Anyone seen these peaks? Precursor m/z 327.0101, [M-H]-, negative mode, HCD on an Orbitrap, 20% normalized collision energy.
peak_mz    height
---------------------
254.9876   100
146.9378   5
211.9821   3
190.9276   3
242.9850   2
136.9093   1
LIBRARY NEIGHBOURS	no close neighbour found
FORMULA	C11H13BrN4O3
FRAGMENTS	254.9876 C8H8BrN4O-
RDBE	7
GROUPS	carboxylic acid, pyrazole, aryl bromide
SMILES	CC(C)c1nn2cnn(CCC(=O)O)c(=O)c2c1Br
